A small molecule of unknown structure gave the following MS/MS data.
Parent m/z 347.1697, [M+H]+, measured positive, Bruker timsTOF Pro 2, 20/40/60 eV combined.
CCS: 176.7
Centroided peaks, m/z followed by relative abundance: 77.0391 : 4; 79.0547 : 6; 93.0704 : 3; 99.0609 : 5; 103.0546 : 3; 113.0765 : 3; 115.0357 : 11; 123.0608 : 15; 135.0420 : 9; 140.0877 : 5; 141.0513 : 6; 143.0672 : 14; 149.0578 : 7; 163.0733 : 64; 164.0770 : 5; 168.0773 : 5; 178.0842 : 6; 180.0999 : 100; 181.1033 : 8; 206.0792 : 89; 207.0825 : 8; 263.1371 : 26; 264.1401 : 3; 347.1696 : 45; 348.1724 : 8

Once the [M+H]+ adduct is accounted for, M = 347.1697 - 1.0073 = 346.1624 Da.
formula_candidates=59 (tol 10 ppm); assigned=C15H21F3N4O2; error=+2.2 ppm; rdbe=6
Taking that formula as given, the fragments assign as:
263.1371 C12H18F3N2O+, loss of C3H4N2O
206.0792 C9H11F3NO+, loss of C6H11N3O
180.0999 C8H13F3N+, loss of C7H9N3O2
163.0733 C8H10F3+, loss of C7H12N4O2
149.0578 C7H8F3+, loss of C8H14N4O2
143.0672 C8H9F2+, loss of C7H13FN4O2
135.0420 C6H6F3+, loss of C9H16N4O2
123.0608 C8H8F+, loss of C7H14F2N4O2
115.0357 C6H5F2+, loss of C9H17FN4O2
All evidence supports C15H21F3N4O2 with the connectivity C12(C(F)(F)F)CCCC1CN(C(=O)NC(CC)c1noc(C)n1)C2.
